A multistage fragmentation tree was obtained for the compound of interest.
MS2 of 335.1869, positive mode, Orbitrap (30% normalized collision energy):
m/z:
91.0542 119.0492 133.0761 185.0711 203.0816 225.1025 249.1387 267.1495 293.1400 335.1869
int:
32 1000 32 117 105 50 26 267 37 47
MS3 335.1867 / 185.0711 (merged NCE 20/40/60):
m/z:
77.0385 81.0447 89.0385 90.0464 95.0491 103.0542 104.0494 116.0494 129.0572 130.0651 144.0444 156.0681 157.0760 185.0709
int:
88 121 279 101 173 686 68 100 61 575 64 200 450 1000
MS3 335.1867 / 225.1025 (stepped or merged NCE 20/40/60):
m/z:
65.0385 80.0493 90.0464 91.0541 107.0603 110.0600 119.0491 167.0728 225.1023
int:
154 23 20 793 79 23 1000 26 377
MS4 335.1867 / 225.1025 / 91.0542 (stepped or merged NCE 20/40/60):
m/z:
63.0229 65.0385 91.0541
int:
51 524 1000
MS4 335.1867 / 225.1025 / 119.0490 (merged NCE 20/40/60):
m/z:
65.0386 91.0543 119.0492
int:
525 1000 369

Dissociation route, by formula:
C20H23N4O+, minus C9H14N2 gives C11H9N2O+
C20H23N4O+, minus C6H10N2 gives C14H13N2O+, minus C7H6N2O gives C7H7+
C20H23N4O+, minus C6H10N2 gives C14H13N2O+, minus C6H6N2 gives C8H7O+
1. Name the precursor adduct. [M+H]+
2. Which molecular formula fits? C20H22N4O
3. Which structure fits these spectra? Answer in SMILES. CC(C)N(Cc1ccccn1)C(=O)c1cccc(Cn2ccnc2)c1
4. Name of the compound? 3-[(1H-imidazol-1-yl)methyl]-N-(propan-2-yl)-N-[(pyridin-2-yl)methyl]benzamide
